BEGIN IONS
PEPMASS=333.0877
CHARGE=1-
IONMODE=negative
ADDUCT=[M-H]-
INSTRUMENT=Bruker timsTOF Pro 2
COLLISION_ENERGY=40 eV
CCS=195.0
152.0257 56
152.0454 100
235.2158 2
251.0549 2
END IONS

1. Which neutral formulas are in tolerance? C15H18F3O3P (+1.2 ppm), C14H15ClN6O2 (+1.4 ppm), C18H17F2O2P (+4.7 ppm), C9H15ClF4N6O (+5.3 ppm), C17H19FN2S2 (-7.2 ppm); 92 CHNOPSFCl formulas within 10 ppm
2. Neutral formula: C14H15ClN6O2
3. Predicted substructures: amide, benzene ring, aryl chloride
4. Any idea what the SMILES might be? CC(NC(=O)Cn1cnnn1)C(=O)N1CCc2ccc(Cl)cc21
